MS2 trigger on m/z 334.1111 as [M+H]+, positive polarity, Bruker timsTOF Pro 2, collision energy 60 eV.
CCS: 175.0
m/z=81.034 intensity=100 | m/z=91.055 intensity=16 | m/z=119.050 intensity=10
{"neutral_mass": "333.1035", "candidate_formulas": "C17H19NO4S (+1.0 ppm), C8H24N5O3PS2 (-6.0 ppm), C17H16FNO5 (+7.7 ppm), C9H16ClN9O3 (-7.9 ppm); 66 CHNOPSFCl formulas within 10 ppm", "formula": "C17H19NO4S", "smiles": "Cc1ccc(C(=O)N(Cc2ccco2)C2CCS(=O)(=O)C2)cc1", "name": "N-(1,1-dioxo-1lambda6-thiolan-3-yl)-N-[(furan-2-yl)methyl]-4-methylbenzamide"}
